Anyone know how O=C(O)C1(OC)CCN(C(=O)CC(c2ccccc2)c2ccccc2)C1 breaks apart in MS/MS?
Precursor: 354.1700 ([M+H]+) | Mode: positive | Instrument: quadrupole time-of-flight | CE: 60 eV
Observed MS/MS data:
"m/e","Abundance"
"86.0609","0.049"
"100.0765","0.128"
"128.0624","0.038"
"141.0702","0.059"
"151.0549","0.084"
"152.0626","0.994"
"165.0704","1.000"
"167.0858","0.770"
